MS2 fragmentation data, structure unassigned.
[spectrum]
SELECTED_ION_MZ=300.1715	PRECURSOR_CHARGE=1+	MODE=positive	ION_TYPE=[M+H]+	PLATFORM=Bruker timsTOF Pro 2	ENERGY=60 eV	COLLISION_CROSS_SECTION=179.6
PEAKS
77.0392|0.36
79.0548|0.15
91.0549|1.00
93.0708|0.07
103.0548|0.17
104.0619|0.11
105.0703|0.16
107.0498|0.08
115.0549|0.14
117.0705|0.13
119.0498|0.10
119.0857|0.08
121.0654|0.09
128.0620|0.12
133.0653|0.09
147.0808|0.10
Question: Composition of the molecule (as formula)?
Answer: C17H21N3O2
Question: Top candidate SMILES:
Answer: CCOc1cc2c(cc1CNc1ccnc(C)n1)OC(C)C2
